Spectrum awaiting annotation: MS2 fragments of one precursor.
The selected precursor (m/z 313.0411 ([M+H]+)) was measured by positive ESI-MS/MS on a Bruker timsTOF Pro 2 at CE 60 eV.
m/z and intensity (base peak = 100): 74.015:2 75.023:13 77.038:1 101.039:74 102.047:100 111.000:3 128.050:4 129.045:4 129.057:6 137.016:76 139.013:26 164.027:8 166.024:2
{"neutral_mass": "312.0335", "precursor_ion": "C13H14ClN2O3S+", "fragments": "164.027 C9H7ClN+; 129.057 C9H7N+; 75.023 C6H3+", "formula": "C13H13ClN2O3S", "rdbe": "8", "groups": "sulfonamide; benzene ring; aryl chloride", "smiles": "C1CCN(Cc2coc(-c3cccc(Cl)c3)n2)S1(=O)=O"}
